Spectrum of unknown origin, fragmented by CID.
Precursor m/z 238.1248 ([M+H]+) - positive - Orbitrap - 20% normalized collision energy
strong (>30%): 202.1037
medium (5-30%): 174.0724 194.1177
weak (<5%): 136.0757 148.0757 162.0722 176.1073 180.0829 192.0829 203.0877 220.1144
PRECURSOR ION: C11H17BNO4+
NEUTRAL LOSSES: H4O2 (two waters) to 202.1037
FORMULA: C11H16BNO4
RDBE: 5
CLASS: Benzenoids > Phenol ethers
NAME: Epetraborole
SMILES: NCC1OB(O)c2c(OCCCO)cccc21
